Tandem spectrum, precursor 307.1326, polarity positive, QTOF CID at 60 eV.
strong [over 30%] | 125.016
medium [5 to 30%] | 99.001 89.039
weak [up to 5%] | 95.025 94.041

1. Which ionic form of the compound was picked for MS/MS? [M+H]+
2. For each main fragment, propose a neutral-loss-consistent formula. 125.016 C7H6Cl+, 89.039 C7H5+
3. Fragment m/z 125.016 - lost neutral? C8H14N4O
4. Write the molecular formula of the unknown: C15H19ClN4O
5. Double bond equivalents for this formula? 8
6. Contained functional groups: amide; tertiary amine; benzene ring; pyrazole; aryl chloride
7. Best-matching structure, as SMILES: CN(C)CCN(Cc1ccc(Cl)cc1)C(=O)c1cc[nH]n1
